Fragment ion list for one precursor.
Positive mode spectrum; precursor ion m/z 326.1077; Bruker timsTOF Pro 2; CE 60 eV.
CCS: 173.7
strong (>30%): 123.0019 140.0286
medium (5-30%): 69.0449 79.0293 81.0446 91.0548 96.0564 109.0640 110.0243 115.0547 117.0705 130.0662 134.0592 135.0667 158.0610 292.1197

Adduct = [M+H]+
Formula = C16H15N5OS
Smiles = Cc1c(-c2ccccc2)[nH]c(SCc2nccc(N)n2)nc1=O
